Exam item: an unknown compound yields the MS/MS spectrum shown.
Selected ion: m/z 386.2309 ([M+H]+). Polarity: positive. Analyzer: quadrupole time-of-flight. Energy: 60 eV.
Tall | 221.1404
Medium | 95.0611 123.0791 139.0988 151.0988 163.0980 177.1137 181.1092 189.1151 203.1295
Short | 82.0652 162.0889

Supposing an [M+H]+ ion, M works out to 386.2309 - 1.0073 = 385.2236 Da.
Accurate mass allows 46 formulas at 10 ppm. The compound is C19H27N7O2 (+2.6 ppm, 10 rings plus double bonds).
Fragment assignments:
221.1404 C11H17N4O+, loss of C8H11N3O
203.1295 C11H15N4+, loss of C8H13N3O2
189.1151 C10H13N4+, loss of C9H15N3O2
177.1137 C9H13N4+, loss of C10H15N3O2
163.0980 C8H11N4+, loss of C11H17N3O2
151.0988 C7H11N4+, loss of C12H17N3O2
95.0611 C5H7N2+, loss of C14H21N5O2
Give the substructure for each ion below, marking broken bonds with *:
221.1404 *CC1CC(O)CN1c1cc(N(C)C)ncn1
203.1295 *CC1CC(*)CN1c1cc(N(C)C)ncn1
189.1151 *C1CC(*)N(c2cc(N(C)C)ncn2)C1
151.0988 *CN(*)c1cc(N(C)C)ncn1
Conclusion: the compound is CN(C)c1cc(N2CC(O)CC2CNC(=O)C2CC(n3ccnc3)C2)ncn1, formula C19H27N7O2.
